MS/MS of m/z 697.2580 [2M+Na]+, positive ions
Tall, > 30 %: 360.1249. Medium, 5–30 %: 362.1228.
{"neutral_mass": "337.1348", "formula": "C17H23NO4S", "instrument": "Bruker timsTOF Pro 2", "collision_energy": "60 eV", "ccs": "261.6"}
